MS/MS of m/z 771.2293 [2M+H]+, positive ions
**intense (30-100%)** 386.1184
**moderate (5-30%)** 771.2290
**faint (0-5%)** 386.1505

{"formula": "C16H20FN3O5S", "precursor_ion": "C32H41F2N6O10S2+", "rdbe": "8", "instrument": "Bruker timsTOF Pro 2", "collision_energy": "20 eV", "ccs": "269.7"}
